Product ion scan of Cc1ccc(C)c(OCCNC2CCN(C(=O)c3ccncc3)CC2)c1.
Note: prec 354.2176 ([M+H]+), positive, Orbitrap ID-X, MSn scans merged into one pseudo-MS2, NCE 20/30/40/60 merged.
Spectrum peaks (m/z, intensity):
51.0230:60[C4H3+] 78.0338:75[C5H4N+] 106.0287:100[C6H4NO+] 135.0553:16[C7H7N2O+] 177.1024:10[C10H13N2O+] 189.1023:89[C11H13N2O+] 232.1447:36[C13H18N3O+] 354.2178:16[C21H28N3O2+]
